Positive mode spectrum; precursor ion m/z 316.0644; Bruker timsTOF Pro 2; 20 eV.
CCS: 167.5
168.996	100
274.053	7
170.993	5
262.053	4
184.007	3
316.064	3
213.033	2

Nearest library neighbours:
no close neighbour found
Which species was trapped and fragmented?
[M+H-NH3]+
Possible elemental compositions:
C16H16N2O4S (+1.8 ppm), C22H11F3 (+7.2 ppm), C9H17FN2O10 (-9.2 ppm); 88 CHNOPSFCl formulas within 10 ppm
Q: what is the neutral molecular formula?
C16H16N2O4S
Q: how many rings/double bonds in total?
10
Top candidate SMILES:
COC(=O)c1ccc(C(=O)N(CCC(N)=O)c2ccccc2)s1
Molecule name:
methyl 5-[(2-carbamoylethyl)(phenyl)carbamoyl]thiophene-2-carboxylate
